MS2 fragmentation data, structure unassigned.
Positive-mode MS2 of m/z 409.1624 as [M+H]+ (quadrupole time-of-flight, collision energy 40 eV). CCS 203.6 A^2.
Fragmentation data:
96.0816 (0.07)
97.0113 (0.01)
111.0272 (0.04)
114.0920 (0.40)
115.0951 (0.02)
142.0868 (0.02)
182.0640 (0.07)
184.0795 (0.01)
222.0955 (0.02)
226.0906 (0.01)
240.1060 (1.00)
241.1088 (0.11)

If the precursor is [M+H]+, then M = 409.1624 - 1.0073 = 408.1551 Da.
Of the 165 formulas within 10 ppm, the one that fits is C20H28N2O3S2 (+2.4 ppm, RDBE 8).
My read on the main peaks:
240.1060 C12H18NO2S+, loss of C8H11NOS
182.0640 C9H12NOS+, loss of C11H17NO2S
114.0920 C6H12NO+, loss of C14H17NO2S2
111.0272 C6H7S+, loss of C14H22N2O3S
96.0816 C6H10N+, loss of C14H19NO3S2
For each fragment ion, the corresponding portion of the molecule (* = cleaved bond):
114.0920 *CCN1CCOC(*)C1
The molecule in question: 1,4-bis[2-(thiophen-3-yl)morpholin-4-yl]butan-2-ol (C20H28N2O3S2), SMILES OC(CCN1CCOC(c2ccsc2)C1)CN1CCOC(c2ccsc2)C1.
